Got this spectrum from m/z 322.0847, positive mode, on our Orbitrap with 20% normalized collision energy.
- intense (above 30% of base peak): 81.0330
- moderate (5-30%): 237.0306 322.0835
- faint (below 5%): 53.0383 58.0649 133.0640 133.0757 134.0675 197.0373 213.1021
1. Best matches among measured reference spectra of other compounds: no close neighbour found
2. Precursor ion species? [M+H]+
3. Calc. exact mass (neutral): 321.0783
4. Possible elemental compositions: C14H15N3O4S (-2.8 ppm), C8H14F3N3O7 (-3.0 ppm), C12H14F3N3O2S (+4.8 ppm), C22H11NO2 (-4.8 ppm); 34 CHNOPSFCl formulas within 5 ppm
5. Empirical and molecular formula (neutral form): C14H15N3O4S
6. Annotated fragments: 213.1021 C13H13N2O+, 197.0373 C8H9N2O2S+, 81.0330 C5H5O+
7. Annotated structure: CN1c2ccccc2N(CC(=O)NCc2ccco2)S1(=O)=O
